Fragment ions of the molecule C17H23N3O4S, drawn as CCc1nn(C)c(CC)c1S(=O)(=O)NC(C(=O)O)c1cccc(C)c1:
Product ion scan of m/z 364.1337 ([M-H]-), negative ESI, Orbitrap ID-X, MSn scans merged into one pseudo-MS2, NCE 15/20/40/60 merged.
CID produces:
MZ                RelativeIntensity
41.003            3
54.035            25
109.077           5
121.077           3
135.093           7
137.109           12
201.070           100
